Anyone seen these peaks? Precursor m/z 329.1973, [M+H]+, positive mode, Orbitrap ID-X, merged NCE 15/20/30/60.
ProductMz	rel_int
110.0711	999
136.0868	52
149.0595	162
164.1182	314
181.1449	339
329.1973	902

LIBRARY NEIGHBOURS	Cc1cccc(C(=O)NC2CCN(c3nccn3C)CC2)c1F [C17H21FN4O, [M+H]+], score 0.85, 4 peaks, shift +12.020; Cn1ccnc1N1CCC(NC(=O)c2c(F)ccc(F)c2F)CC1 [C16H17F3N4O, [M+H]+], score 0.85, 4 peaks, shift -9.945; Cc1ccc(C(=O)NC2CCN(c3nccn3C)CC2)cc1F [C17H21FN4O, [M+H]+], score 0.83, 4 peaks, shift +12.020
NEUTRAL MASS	328.1899
FORMULA	C18H24N4O2
SMILES	CCc1ccc(O)c(C(=O)NC2CCN(c3nccn3C)CC2)c1
